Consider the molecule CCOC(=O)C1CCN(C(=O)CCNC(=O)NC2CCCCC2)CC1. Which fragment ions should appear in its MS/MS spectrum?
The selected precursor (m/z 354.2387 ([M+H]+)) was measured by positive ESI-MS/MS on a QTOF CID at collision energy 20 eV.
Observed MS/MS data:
354.2390 4
255.1344 21
229.1556 100
212.1285 8
197.1293 3
158.1180 3
100.1125 3
